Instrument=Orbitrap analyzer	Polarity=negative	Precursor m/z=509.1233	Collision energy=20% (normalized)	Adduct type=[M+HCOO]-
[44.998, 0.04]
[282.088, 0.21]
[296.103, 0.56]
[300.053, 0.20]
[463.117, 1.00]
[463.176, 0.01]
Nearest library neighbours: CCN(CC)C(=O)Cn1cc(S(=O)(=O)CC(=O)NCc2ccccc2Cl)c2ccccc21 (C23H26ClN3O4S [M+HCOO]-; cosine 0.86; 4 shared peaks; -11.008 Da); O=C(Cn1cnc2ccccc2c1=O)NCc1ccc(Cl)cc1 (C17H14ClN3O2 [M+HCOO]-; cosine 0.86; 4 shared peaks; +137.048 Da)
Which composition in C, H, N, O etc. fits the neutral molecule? C24H21ClN4O4
Ion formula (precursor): C25H22ClN4O6-
Peak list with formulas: 463.117 C24H20ClN4O4-, 282.088 C15H12N3O3-
Please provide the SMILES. n1(CC(=O)NCc2ccccc2Cl)c(=O)n(Cc2ccc(OC)cc2)c(=O)c2ncccc21
